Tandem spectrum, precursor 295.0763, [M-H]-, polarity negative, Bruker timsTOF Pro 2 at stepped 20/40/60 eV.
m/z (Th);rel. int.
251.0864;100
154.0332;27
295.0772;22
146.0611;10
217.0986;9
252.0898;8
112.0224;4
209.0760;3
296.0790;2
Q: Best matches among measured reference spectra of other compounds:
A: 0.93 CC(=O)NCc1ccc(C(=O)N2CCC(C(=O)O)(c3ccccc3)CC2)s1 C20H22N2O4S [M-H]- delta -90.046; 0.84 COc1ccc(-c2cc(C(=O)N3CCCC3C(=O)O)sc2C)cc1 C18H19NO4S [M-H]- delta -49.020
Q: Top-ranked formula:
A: C13H16N2O4S
Q: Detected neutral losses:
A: CO2 (carbon dioxide) to 251.0864
Q: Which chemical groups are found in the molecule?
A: carboxylic acid; amide; pyrrolidine; thiophene
Q: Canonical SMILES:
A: CC(=O)NCc1ccc(C(=O)N2CCCC2C(=O)O)s1
